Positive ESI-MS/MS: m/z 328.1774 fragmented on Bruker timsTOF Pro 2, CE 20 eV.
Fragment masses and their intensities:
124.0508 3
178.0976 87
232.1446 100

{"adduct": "[M+H]+", "neutral_mass": "327.1695", "formula": "C17H21N5O2", "rdbe": "10", "groups": "piperidine", "smiles": "c1cnc(OC2CCN(c3nccnc3OC3CCC3)CC2)cn1"}
